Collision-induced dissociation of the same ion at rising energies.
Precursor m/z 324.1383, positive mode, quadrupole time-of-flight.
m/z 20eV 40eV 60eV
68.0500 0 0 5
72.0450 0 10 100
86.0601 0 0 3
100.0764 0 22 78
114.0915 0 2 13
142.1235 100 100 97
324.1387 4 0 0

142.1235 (C8H16NO+) is most intense at low collision energy but is overtaken by 72.0450 (C3H6NO+) at high collision energy.
Selected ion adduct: [M+H]+
Peak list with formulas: 142.1235 C8H16NO+, 114.0915 C6H12NO+, 100.0764 C5H10NO+, 72.0450 C3H6NO+
Determine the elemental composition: C15H21N3O3S
Structure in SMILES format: CCN(CC)C(=O)CCCNS(=O)(=O)c1ccccc1C#N
